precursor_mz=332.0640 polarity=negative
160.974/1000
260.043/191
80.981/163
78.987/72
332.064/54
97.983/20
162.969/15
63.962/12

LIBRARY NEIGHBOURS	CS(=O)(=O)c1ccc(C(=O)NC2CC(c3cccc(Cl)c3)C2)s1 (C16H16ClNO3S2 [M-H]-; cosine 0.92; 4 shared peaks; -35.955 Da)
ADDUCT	[M-H]-
FORMULA	C13H19NO5S2
SMILES	O=S(C)(=O)c1ccc(C(=O)N(CCC(=O)O)CC(C)C)s1
INSTRUMENT	Bruker timsTOF Pro 2
COLLISION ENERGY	20/40/60 eV combined
CCS	177.1
